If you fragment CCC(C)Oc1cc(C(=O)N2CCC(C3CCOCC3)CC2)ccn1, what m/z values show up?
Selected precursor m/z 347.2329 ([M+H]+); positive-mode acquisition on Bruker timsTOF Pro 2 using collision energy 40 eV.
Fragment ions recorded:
**tall [above 30% of base peak]** 122.024 [C6H4NO2+], 291.171 [C16H23N2O3+]
**medium [5-30%]** 168.139 [C10H18NO+], 94.029 [C5H4NO+], 151.051 [C7H7N2O2+], 107.086 [C8H11+], 205.097 [C11H13N2O2+]
**short [below 5%]** 139.050, 96.045 [C5H6NO+], 93.070 [C7H9+], 135.117 [C10H15+], 170.154 [C10H20NO+]
